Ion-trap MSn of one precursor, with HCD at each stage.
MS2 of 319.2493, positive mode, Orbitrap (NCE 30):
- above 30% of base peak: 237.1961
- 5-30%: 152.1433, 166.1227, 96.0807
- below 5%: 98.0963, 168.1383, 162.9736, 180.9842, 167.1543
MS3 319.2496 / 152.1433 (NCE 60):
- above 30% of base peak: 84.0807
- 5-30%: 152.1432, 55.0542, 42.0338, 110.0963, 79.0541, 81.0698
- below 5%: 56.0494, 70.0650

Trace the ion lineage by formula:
C18H31N4O+, minus C8H13N3O gives C10H18N+
ADDUCT	[M+H]+
FORMULA	C18H30N4O
SMILES	Cc1nccn1CCCC(=O)N1CCC(CN2CCCC2)CC1
